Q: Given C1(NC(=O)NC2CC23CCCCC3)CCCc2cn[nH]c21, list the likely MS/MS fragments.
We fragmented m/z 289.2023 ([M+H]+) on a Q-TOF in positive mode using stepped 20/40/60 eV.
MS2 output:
121.0765: 100 (C7H9N2+);
126.1283: 43 (C8H16N+);
94.0656: 11 (C6H8N+);
138.1029: 8 (C7H12N3+);
109.1016: 8 (C8H13+);
152.0824: 7 (C7H10N3O+);
289.2026: 6 (C16H25N4O+);
142.1230: 6;
109.0765: 5 (C6H9N2+);
77.0387: 4 (C6H5+);
67.0545: 4 (C5H7+);
81.0447: 4 (C4H5N2+)
CCS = 172.3
